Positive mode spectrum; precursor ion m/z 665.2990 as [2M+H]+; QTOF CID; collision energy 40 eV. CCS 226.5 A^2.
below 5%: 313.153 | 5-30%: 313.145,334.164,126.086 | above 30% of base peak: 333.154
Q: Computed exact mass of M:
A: 332.1460
Q: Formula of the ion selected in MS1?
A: C28H39F6N8O4+
Q: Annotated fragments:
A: 333.154 C14H20F3N4O2+
Q: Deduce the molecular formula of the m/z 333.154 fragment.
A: C14H20F3N4O2+
Q: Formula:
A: C14H19F3N4O2
Q: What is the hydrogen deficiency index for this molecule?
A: 6
Q: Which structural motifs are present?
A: amide, pyrrolidine, pyrazole, trifluoromethyl
Q: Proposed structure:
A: C(C)(=O)N1CCC(C)(C(=O)Nc2c(C)c(C(F)(F)F)nn2C)C1
